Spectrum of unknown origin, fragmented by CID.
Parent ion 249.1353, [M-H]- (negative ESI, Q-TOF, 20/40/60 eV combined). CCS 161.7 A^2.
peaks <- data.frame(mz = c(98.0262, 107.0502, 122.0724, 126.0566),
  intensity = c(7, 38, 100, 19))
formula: C12H18N4O2
smiles: CCc1ncc(NC(=O)NC2(CO)CCC2)cn1
